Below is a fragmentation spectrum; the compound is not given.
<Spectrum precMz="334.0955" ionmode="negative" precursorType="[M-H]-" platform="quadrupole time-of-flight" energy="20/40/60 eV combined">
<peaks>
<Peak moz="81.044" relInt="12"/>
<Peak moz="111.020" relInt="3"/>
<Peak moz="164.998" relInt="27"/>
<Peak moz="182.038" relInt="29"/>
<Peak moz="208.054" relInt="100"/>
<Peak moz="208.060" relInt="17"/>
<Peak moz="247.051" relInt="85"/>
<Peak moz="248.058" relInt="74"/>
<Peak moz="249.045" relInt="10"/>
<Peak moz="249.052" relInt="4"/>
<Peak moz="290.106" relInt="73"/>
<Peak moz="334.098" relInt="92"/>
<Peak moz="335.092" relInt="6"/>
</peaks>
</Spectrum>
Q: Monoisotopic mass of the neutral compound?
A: 335.1037
Q: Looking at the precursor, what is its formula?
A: C16H17ClN3O3-
Q: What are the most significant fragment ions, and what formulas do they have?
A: 290.106 C15H17ClN3O-, 248.058 C12H11ClN3O-, 208.054 C11H11ClNO-, 182.038 C9H9ClNO-, 164.998 C8H4ClNO-, 111.020 C4H3N2O2-, 81.044 C4H5N2-
Q: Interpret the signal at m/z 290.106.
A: C15H17ClN3O-
Q: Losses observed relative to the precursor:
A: CO2 (carbon dioxide) to 290.106
Q: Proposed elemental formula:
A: C16H18ClN3O3
Q: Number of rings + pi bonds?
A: 9
Q: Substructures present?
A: carboxylic acid, amide, benzene ring, pyrazole, aryl chloride
Q: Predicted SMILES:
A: c1(Cl)cccc(CN(C(=O)Cn2cc(C(=O)O)cn2)C(C)C)c1
